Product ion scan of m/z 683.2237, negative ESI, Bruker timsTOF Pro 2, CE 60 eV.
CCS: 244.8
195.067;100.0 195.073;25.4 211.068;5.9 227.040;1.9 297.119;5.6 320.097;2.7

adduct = [2M-H]-
neutral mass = 342.1150
formula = C17H18N4O2S
smiles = C(CCC)C(Sc1ccc2nnc(-c3ccccc3)n2n1)C(=O)O
name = 2-({3-phenyl-[1,2,4]triazolo[4,3-b]pyridazin-6-yl}sulfanyl)hexanoic acid
